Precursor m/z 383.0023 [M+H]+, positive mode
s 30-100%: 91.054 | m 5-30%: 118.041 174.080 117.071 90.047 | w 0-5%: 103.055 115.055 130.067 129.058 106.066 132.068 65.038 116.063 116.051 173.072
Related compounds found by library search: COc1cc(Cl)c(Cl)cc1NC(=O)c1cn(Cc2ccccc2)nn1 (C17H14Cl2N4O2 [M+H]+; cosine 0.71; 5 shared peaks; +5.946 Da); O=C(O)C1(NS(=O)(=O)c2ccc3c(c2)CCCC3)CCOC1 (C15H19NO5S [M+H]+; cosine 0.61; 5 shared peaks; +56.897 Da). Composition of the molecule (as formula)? C16H12Cl2N2O3S. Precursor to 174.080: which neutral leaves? C6H3Cl2O2S. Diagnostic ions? 91.054 = benzyl/tropylium. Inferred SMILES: O=S(=O)(Cc1nnc(Cc2ccccc2)o1)c1ccc(Cl)c(Cl)c1. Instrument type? Bruker timsTOF Pro 2. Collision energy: 60 eV. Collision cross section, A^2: 189.9.
